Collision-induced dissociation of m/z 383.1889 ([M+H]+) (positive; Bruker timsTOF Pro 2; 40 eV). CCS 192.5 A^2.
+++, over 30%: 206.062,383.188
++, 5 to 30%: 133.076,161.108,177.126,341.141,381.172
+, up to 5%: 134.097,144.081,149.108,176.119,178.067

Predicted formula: C21H23FN4O2
Fragment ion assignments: 341.141 C18H18FN4O2+, 206.062 C11H9FNO2+, 178.067 C10H9FNO+, 176.119 C10H14N3+, 161.108 C10H13N2+, 133.076 C8H9N2+
Can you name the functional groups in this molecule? amide; lactam; benzene ring; pyridine; pyrrolidine; aryl fluoride
Proposed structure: O=C(NCc1ccnc(N2CCCC2)c1)c1cc(N2CCCC2=O)ccc1F
